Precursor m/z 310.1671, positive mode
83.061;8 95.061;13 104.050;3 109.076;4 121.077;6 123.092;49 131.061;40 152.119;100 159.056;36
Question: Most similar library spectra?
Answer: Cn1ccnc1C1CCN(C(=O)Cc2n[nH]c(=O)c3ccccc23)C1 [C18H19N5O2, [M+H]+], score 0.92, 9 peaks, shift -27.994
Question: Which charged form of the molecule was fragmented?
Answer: [M+H]+
Question: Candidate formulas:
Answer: C17H19N5O (+2.8 ppm), C9H20F5N5O (+3.3 ppm), C13H24FNO6 (+3.4 ppm), C12H25FN3O3P (-6.3 ppm), C12H19F4N5 (+7.0 ppm); 21 CHNOPSFCl formulas within 10 ppm
Question: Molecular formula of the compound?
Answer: C17H19N5O
Question: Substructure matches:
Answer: amide; benzene ring; pyrrolidine; imidazole; pyrazole
Question: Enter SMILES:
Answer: Cn1ccnc1C1CCN(C(=O)Cc2n[nH]c3ccccc23)C1
Question: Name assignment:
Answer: 2-(1H-indazol-3-yl)-1-[3-(1-methyl-1H-imidazol-2-yl)pyrrolidin-1-yl]ethan-1-one
Question: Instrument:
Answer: Bruker timsTOF Pro 2
Question: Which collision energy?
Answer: 40 eV
